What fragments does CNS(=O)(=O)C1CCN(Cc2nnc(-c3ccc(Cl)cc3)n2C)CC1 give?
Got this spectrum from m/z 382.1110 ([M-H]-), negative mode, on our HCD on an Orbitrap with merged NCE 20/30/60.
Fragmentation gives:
peak_mz = 93.9964, 382.1111, 64.9700, 63.9623
relative abundance = 100, 46, 40, 31
ann = CH4NO2S-, C16H21ClN5O2S-, HO2S-, O2S-
